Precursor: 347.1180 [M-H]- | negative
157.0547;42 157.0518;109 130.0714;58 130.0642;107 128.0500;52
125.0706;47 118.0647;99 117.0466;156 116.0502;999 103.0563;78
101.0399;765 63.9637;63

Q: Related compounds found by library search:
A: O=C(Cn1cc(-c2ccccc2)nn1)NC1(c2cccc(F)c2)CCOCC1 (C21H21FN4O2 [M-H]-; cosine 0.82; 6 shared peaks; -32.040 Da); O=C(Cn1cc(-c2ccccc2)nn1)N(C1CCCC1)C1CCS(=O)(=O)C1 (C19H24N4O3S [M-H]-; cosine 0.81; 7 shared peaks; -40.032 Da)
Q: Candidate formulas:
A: C16H20N4O3S (-1.0 ppm), C10H22F2N4O5S (-7.5 ppm), C12H20N4O8 (-8.1 ppm); 89 CHNOPSFCl formulas within 10 ppm
Q: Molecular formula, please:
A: C16H20N4O3S
Q: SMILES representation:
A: c1ccccc1-c1cn(CC(=O)N2CCS(=O)(=O)C(C)(C)C2)nn1
Q: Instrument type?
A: Bruker timsTOF Pro 2
Q: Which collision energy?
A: 60 eV
Q: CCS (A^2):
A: 186.8
